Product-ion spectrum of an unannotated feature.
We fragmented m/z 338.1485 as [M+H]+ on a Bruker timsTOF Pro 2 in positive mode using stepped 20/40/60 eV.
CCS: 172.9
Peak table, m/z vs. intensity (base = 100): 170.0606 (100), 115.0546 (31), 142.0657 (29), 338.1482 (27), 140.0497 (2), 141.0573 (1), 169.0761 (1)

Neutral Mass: 337.1402
Precursor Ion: C17H19F3N3O+
Fragments: 170.0606 C11H8NO+; 142.0657 C10H8N+
Formula: C17H18F3N3O
Rdbe: 9
Groups: amide, primary amine, benzene ring, pyridine, piperidine, trifluoromethyl
Smiles: Cc1ccc2cccc(C(=O)N3CC(N)CCC3C(F)(F)F)c2n1
